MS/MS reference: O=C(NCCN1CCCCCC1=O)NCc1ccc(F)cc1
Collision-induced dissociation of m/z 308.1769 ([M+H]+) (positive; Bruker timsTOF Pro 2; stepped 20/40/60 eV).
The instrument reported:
big peaks (30-100%): 140.1077 183.1136
mid-size peaks (5-30%): 99.0564 109.0457 157.1340 165.1029
small peaks (0-5%): 87.0566 98.0615 112.1128 126.0718 139.1236
CCS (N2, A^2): 175.8
